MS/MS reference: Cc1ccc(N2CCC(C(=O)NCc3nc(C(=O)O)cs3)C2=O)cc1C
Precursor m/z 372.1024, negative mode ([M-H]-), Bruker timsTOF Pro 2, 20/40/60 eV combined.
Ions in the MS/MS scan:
- minor (<5%): 138.997 [C5H3N2OS-],97.994,294.124
- moderate (5-30%): 328.112 [C17H18N3O2S-],372.102 [C18H18N3O4S-],182.986 [C6H3N2O3S-]
- major (>30%): 113.018 [C4H5N2S-]
CCS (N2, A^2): 188.7
